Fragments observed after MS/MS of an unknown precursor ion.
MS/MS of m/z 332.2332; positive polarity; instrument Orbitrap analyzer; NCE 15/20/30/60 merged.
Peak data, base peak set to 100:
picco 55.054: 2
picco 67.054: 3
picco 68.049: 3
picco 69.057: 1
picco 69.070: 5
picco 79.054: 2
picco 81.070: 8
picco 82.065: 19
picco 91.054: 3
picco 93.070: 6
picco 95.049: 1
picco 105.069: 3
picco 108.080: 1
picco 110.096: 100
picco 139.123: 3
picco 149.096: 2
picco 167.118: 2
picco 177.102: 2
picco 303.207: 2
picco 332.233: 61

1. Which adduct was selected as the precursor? [M+H]+
2. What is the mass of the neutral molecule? 331.2260
3. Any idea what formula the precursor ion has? C19H30N3O2+
4. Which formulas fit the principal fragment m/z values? 110.096 C7H12N+, 93.070 C7H9+, 82.065 C5H8N+, 81.070 C6H9+, 69.070 C5H9+
5. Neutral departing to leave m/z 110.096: C12H18N2O2
6. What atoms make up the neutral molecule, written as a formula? C19H29N3O2
7. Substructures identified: amide; secondary amine; benzene ring; pyrrolidine
8. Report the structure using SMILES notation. CCOCc1ccc(CNC(=O)CNC2CCNC23CCC3)cc1
